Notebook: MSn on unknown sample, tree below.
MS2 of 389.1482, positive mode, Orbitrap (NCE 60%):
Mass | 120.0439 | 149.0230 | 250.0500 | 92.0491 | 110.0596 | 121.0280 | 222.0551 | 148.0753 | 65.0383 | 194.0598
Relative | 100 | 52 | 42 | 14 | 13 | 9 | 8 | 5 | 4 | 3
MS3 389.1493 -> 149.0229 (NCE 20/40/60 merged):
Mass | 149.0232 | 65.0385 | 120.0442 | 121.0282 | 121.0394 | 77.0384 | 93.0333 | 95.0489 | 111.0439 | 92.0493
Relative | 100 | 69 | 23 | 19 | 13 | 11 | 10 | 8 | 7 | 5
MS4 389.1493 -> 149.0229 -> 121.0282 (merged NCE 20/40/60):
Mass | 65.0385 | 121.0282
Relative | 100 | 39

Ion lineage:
C23H21N2O4+ -(C15H16N2O)-> C8H5O3+ -(CO)-> C7H5O2+
What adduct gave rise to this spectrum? [M+H]+
Which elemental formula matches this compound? C23H20N2O4
Give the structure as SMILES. c1ccc(C(=O)Nc2cccc(C(=O)N(CC)c3ccccc3)c2)c(C(=O)O)c1
Compound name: 2-({3-[(ETHYLANILINO)CARBONYL]ANILINO}CARBONYL)-BENZOIC ACID
